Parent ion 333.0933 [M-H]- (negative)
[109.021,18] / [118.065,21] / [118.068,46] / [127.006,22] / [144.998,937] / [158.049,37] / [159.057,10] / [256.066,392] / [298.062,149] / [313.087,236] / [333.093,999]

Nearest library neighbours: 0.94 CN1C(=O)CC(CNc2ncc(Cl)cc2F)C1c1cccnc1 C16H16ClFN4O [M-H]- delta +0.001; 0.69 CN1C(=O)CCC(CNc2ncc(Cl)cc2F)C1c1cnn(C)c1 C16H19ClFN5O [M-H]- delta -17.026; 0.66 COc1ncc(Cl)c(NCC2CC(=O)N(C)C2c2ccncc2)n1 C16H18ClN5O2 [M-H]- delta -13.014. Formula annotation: C16H16ClFN4O. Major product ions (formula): 313.087 C16H14ClN4O-, 256.066 C11H12ClFN3O-, 144.998 C5H3ClFN2-. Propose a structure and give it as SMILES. CN1C(=O)CC(CNc2ncc(Cl)cc2F)C1c1ccncc1. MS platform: Bruker timsTOF Pro 2. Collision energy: 20/40/60 eV combined. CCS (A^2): 177.2.
